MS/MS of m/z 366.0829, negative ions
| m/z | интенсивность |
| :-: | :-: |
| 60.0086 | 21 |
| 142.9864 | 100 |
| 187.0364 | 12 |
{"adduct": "[M+Cl]-", "neutral_mass": "331.1137", "formula": "C12H21N5O2S2", "fragments": "187.0364 C7H11N2S2-; 142.9864 C5H5NS2-", "class": "Organoheterocyclic compounds > Azoles > Thiazoles", "smiles": "CNC(=C[N+](=O)[O-])NCCSCc1csc(CN(C)C)n1", "name": "Axid Ar", "instrument": "Orbitrap ID-X", "collision_energy": "NCE 60%"}
